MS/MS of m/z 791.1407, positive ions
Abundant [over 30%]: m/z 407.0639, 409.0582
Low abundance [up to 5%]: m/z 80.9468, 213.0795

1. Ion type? [2M+Na]+
2. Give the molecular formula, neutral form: C17H13ClN6O3
3. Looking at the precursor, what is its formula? C34H26Cl2N12NaO6+
4. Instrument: Bruker timsTOF Pro 2
5. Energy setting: 40 eV
6. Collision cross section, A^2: 258.3
